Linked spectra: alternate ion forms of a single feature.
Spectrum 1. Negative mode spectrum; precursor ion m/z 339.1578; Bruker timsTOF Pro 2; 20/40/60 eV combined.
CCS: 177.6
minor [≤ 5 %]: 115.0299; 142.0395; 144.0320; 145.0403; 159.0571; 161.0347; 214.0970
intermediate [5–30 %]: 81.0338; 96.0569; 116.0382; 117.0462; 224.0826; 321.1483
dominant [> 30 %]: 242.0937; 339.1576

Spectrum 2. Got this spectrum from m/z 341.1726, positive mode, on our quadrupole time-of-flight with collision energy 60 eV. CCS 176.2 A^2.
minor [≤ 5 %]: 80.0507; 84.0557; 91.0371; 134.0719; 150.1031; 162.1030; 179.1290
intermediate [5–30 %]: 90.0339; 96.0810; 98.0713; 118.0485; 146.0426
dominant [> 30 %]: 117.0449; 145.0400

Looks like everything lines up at 340.1651 from 339.1578 as [M-H]-, 340.1653 from 341.1726 as [M+H]+ neutral.
{"formula": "C17H20N6O2", "fragments": "from the [M+H]+ precursor, 145.0400 C8H5N2O+; 117.0449 C7H5N2+; 98.0713 C4H8N3+; 96.0810 C6H10N+; 90.0339 C6H4N+", "smiles": "Cn1cnnc1CC1(O)CCCN(C(=O)c2cccc3[nH]cnc23)C1"}
